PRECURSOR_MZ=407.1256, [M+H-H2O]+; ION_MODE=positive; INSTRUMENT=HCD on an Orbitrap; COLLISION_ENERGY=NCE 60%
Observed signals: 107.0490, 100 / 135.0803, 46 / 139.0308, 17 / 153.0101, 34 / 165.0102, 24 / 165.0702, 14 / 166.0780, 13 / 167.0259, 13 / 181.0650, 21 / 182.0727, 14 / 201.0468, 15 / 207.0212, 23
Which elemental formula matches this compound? C21H25ClO7. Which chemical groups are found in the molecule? alcohol; benzene ring; aryl chloride. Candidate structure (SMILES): CCOc1ccc(Cc2cc(C3(O)OC(CO)C(O)C(O)C3O)ccc2Cl)cc1. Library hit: Dapagliflozin impurity.
